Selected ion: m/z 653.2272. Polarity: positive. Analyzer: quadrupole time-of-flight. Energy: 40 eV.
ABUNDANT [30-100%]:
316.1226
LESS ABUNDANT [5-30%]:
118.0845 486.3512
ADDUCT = [2M+Na]+
FORMULA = C14H16F3N3O2
GROUPS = amide, pyridine, pyrrolidine, trifluoromethyl
SMILES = O=C(NCCC(=O)N1CCCC1)c1cnccc1C(F)(F)F
